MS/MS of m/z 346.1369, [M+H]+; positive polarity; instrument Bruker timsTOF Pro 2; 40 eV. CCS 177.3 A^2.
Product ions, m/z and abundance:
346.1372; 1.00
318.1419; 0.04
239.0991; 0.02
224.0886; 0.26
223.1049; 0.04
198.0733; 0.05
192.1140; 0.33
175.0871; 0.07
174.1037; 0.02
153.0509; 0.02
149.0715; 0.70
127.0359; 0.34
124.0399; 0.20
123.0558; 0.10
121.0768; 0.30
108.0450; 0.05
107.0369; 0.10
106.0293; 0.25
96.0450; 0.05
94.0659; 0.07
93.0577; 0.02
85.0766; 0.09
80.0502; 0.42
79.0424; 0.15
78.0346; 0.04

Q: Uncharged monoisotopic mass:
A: 345.1289
Q: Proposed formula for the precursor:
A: C18H18F2N3O2+
Q: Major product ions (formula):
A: 224.0886 C12H12F2NO+, 127.0359 C7H5F2+, 124.0399 C6H6NO2+, 107.0369 C6H5NO+, 106.0293 C6H4NO+
Q: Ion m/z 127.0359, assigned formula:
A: C7H5F2+
Q: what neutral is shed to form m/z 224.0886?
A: C6H6N2O
Q: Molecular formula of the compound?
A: C18H17F2N3O2
Q: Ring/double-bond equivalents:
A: 11
Q: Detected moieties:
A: amide, benzene ring, pyridine, piperazine, aryl fluoride
Q: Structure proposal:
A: O=C(Cc1cccc(F)c1F)N1CCN(C(=O)c2ccncc2)CC1
